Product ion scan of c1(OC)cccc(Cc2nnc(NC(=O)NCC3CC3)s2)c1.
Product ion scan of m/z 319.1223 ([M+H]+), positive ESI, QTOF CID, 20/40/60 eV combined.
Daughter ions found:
> 30 %: 222.0705
5–30 %: 114.0131 / 121.0659 / 248.0500 / 319.1237
≤ 5 %: 75.0027 / 91.0556
